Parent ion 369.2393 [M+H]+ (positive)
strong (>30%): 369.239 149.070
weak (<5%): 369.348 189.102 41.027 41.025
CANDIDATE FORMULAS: C16H33FN2O6 (-0.7 ppm), C20H28N6O (-1.2 ppm), C19H32N2O5 (+2.4 ppm), C14H33ClN6O3 (+4.8 ppm); 19 CHNOPSFCl formulas within 5 ppm
FORMULA: C20H28N6O
FRAGMENTS: 149.070 C8H9N2O+
SMILES: Cc1cc(N2CCN(C(=O)c3cccnc3N(C)C)CC2)nc(C(C)C)n1
INSTRUMENT: Orbitrap ID-X
COLLISION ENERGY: NCE 20
